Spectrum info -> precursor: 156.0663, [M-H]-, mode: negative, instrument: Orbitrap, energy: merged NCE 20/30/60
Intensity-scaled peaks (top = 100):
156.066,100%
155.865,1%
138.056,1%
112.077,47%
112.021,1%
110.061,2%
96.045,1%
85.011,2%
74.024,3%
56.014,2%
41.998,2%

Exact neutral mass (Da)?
157.0739
Determine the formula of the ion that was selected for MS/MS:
C7H10NO3-
Assign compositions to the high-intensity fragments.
112.077 C6H10NO-
Q: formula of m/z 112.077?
C6H10NO-
What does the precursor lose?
CO2 (carbon dioxide) to 112.077
Do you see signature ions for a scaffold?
74.024 = glycinate
What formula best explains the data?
C7H11NO3
Total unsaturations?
3
Structural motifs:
carboxylic acid; amide
Give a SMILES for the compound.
CC1CC1C(=O)NCC(=O)O
